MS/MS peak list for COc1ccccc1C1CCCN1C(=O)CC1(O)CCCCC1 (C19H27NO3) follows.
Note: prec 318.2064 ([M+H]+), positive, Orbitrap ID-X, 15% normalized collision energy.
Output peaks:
MZ = np.array([70.065,178.123,192.138,204.102,300.196,318.207])
height = np.array([4,3,12,4,100,17])
ann = ["C4H8N+","C11H16NO+","C12H18NO+","C12H14NO2+","C19H26NO2+","C19H28NO3+"]
